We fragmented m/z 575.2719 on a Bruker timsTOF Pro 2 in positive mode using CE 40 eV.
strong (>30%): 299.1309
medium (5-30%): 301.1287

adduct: [2M+Na]+
neutral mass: 276.1409
formula: C14H20N4S
precursor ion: C28H40N8NaS2+
fragments: 299.1309 C14H20N4NaS+
